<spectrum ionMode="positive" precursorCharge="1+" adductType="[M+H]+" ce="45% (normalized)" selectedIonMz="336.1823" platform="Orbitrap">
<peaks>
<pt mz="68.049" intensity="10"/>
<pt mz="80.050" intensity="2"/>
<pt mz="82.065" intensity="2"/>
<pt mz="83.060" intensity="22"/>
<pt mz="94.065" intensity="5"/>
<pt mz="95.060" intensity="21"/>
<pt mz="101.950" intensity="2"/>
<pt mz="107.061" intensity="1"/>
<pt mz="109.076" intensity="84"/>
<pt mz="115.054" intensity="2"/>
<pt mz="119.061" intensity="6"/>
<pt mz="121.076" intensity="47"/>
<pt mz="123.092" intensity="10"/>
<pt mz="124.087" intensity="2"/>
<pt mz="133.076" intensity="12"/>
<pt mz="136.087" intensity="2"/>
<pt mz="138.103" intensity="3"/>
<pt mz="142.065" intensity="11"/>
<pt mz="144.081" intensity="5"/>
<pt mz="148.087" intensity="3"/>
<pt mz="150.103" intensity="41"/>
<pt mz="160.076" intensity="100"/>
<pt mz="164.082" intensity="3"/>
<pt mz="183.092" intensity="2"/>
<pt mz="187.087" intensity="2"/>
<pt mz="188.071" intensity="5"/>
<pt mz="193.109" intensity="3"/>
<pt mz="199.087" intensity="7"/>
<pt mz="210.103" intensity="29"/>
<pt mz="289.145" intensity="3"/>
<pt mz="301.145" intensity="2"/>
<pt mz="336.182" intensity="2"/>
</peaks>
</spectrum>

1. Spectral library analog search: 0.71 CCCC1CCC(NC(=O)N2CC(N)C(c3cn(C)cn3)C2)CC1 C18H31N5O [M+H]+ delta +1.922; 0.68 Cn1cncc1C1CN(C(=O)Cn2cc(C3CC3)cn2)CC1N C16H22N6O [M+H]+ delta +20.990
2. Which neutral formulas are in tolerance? C16H30FNOS2 (-0.8 ppm), C19H21N5O (+1.2 ppm), C17H26N3O2P (-3.7 ppm); 14 CHNOPSFCl formulas within 5 ppm
3. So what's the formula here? C19H21N5O
4. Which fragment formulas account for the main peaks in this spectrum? 150.103 C8H12N3+; 121.076 C7H9N2+; 109.076 C6H9N2+
5. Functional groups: amide, primary amine, benzene ring, pyridine, pyrrolidine, imidazole
6. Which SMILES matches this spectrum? Cc1cc(C(=O)N2CC(N)C(c3cn(C)cn3)C2)nc2ccccc12
